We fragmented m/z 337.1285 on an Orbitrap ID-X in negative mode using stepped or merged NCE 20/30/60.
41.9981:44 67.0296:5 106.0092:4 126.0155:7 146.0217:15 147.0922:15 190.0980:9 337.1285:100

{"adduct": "[M-H]-", "formula": "C16H17F3N4O", "fragments": "190.0980 C10H12N3O-; 147.0922 C9H11N2-; 146.0217 C6H3F3N-; 126.0155 C6H2F2N-; 106.0092 C6HFN-; 67.0296 C3H3N2-; 41.9981 CNO-", "smiles": "O=C(c1ncccc1C(F)(F)F)N1CCC(Cc2ncc[nH]2)CC1"}
